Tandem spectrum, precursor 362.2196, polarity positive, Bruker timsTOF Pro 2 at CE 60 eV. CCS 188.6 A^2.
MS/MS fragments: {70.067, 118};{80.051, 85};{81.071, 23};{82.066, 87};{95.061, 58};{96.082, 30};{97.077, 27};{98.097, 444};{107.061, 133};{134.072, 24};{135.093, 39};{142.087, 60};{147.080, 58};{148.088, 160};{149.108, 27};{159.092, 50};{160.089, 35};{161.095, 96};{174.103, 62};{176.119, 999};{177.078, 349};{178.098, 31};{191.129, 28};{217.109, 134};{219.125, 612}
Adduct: [M+H]+
Neutral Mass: 361.2114
Candidate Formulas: C10H29ClFN9O2 (+1.8 ppm), C18H27N5O3 (+2.6 ppm), C12H28N9O2P (+5.4 ppm); 24 CHNOPSFCl formulas within 10 ppm
Formula: C18H27N5O3
Fragments: 219.125 C11H15N4O+; 177.078 C8H9N4O+; 176.119 C10H14N3+; 148.088 C8H10N3+; 98.097 C6H12N+
Groups: carboxylic acid; urea; piperidine; pyrrolidine; pyrimidine
Smiles: Cc1cc(CNC(=O)N2CCCC(C)(C(=O)O)C2)nc(N2CCCC2)n1
